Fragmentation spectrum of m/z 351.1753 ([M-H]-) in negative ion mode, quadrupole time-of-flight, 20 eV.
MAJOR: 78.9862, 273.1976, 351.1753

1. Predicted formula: C18H28N2O3S
2. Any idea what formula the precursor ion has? C18H27N2O3S-
3. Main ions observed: 273.1976 C17H25N2O-, 78.9862 CH3O2S-
4. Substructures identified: amide, sulfonamide, benzene ring, pyrrolidine
5. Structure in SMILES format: CCc1ccc(C(C)(C)CNC(=O)C2CCCN2S(C)(=O)=O)cc1
